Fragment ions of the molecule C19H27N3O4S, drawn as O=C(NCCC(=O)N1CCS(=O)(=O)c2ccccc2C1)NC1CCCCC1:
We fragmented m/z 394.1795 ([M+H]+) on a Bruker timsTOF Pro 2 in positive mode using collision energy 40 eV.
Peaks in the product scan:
'98.024','3' [C4H4NO2+]; '98.028','2'; '155.018','2' [C7H7O2S+]; '198.059','100' [C9H12NO2S+]; '240.070','14' [C11H14NO3S+]; '252.069','16' [C12H14NO3S+]; '269.096','14' [C12H17N2O3S+]
